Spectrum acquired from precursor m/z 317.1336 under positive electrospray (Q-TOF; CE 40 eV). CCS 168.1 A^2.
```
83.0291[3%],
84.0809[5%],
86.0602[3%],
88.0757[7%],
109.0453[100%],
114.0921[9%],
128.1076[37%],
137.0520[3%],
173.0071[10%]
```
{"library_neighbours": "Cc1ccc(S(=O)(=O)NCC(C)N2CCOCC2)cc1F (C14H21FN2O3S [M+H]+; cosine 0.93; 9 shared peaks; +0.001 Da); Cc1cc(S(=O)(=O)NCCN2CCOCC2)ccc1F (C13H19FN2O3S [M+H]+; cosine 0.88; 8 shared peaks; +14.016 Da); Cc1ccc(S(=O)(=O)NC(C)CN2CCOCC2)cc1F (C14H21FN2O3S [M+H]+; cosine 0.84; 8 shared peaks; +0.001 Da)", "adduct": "[M+H]+", "neutral_mass": "316.1257", "formula": "C14H21FN2O3S", "fragments": "173.0071 C7H6FO2S+; 128.1076 C7H14NO+; 114.0921 C6H12NO+; 109.0453 C7H6F+; 88.0757 C4H10NO+; 86.0602 C4H8NO+; 84.0809 C5H10N+", "groups": "tertiary amine; sulfonamide; benzene ring; morpholine; aryl fluoride", "smiles": "Cc1ccc(F)cc1S(=O)(=O)NCC(C)N1CCOCC1", "name": "5-fluoro-2-methyl-N-[2-(morpholin-4-yl)propyl]benzene-1-sulfonamide"}
